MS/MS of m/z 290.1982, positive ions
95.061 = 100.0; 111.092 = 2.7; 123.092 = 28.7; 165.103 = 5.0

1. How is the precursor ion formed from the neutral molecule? [M+H]+
2. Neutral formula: C15H23N5O
3. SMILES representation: Cn1nc(C)c(CCC(=O)N(C)Cc2cnn(C)c2)c1C
4. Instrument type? Bruker timsTOF Pro 2
5. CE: 40 eV
6. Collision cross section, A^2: 161.9
